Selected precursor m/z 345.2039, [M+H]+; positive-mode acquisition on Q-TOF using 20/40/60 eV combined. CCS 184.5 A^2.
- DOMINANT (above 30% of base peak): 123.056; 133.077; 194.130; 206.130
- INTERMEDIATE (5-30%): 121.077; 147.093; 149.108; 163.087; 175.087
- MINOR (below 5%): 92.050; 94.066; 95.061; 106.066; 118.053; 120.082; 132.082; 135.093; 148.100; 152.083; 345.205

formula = C17H24N6O2
smiles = Cc1cc(C(=O)NCC2CCC(=O)N(C)C2c2cnn(C)c2)nn1C
